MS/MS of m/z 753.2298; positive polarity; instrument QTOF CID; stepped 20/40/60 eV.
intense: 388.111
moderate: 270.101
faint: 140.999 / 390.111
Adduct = [2M+Na]+
Formula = C17H20FN3O3S
Smiles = CC(CC(=O)Nc1ccnn1C1CCS(=O)(=O)C1)c1ccc(F)cc1
